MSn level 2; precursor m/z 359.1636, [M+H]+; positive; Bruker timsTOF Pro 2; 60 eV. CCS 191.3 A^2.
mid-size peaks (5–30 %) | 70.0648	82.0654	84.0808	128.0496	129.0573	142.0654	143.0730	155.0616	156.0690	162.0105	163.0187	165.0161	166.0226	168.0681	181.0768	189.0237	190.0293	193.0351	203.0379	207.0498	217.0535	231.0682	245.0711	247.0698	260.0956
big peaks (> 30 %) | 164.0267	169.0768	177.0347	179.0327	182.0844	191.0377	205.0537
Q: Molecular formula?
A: C19H23ClN4O
Q: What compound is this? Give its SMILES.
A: O=C(CN1CCN(c2ccnc3cc(Cl)ccc23)CC1)N1CCCC1
